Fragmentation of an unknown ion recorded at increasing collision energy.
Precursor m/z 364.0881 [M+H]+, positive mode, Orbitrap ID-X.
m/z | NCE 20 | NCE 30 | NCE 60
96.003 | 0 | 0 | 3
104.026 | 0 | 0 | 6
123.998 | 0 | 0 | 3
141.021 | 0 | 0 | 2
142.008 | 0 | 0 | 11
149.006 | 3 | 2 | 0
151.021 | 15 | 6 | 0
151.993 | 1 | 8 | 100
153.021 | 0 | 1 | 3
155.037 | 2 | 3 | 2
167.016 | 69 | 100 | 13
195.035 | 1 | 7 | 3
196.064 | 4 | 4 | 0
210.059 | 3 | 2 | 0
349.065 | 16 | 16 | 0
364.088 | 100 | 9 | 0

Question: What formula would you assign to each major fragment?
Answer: 349.065 C16H16ClN3O2S+; 167.016 C8H7O2S+; 151.021 C8H7OS+
Question: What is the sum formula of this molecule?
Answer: C17H18ClN3O2S
Question: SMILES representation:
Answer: C[S+]([O-])c1cccc(C(=O)N2CCN(c3ccc(Cl)cn3)CC2)c1
